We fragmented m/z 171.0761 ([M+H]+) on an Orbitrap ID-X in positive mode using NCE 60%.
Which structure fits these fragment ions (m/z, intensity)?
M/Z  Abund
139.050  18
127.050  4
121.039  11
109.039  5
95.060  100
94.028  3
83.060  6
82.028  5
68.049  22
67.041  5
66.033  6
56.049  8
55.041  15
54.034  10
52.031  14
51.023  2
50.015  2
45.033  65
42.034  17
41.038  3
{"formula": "C7H10N2O3", "smiles": "C(=O)(O)c1cn(C)nc1COC", "name": "3-(methoxymethyl)-1-methyl-1H-pyrazole-4-carboxylic acid"}
